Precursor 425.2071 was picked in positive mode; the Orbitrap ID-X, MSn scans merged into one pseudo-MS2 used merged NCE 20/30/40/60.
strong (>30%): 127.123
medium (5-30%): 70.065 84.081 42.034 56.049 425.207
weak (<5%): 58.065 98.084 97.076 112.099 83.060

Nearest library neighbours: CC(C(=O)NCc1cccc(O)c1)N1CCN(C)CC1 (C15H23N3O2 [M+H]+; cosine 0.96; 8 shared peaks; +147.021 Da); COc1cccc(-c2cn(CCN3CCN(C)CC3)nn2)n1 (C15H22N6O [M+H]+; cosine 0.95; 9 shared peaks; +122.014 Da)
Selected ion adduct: [M+H]+
Assigned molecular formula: C24H28N2O5
Known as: 3-(3,4-dimethoxyphenyl)-7-(2-(4-methylpiperazin-1-yl)ethoxy)-4H-chromen-4-one
What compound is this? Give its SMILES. c12ccc(OCCN3CCN(C)CC3)cc1occ(-c1ccc(OC)c(OC)c1)c2=O
